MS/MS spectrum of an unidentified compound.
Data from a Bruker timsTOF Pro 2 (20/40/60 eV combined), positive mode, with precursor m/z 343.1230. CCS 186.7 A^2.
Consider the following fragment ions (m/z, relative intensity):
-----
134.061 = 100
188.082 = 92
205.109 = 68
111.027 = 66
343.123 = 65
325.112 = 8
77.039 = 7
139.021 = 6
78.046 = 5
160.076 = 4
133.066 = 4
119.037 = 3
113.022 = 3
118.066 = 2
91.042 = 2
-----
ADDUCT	[M+H]+
FRAGMENTS	325.112 C17H17N4OS+; 205.109 C10H13N4O+; 188.082 C10H10N3O+; 139.021 C7H7OS+; 111.027 C6H7S+; 78.046 C6H6+; 77.039 C6H5+
NEUTRAL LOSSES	H2O (water) to 325.112
FORMULA	C17H18N4O2S
GROUPS	amide; methoxy; benzene ring; thiophene
SMILES	COc1ccc(-c2nc(CNC(=O)Cc3ccc(C)s3)n[nH]2)cc1
